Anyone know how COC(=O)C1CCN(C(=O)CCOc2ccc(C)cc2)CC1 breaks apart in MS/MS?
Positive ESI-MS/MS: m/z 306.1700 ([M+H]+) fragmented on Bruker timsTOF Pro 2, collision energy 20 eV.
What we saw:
306.1705 999 C17H24NO4+
198.1134 961 C10H16NO3+
170.0817 23 C8H12NO3+
163.0763 129 C10H11O2+
144.1028 679 C7H14NO2+
142.0872 61 C7H12NO2+
121.0656 39 C8H9O+
112.0763 63 C6H10NO+
